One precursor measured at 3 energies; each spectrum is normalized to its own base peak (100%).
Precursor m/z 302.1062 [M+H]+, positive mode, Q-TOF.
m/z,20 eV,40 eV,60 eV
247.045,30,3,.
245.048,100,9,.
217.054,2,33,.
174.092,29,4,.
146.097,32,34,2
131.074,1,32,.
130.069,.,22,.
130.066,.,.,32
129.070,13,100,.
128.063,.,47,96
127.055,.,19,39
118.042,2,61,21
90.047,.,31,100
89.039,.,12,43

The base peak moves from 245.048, C13H10ClN2O+, at the lowest energy to 90.047, C7H6+, at the highest.
1. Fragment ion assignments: 245.048 C13H10ClN2O+, 217.054 C12H10ClN2+, 174.092 C11H12NO+, 146.097 C10H12N+, 131.074 C9H9N+, 130.066 C9H8N+, 90.047 C7H6+, 89.039 C7H5+
2. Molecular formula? C16H16ClN3O
3. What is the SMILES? c1cc(CNc2ccc(Cl)cn2)ccc1C(=O)NC1CC1
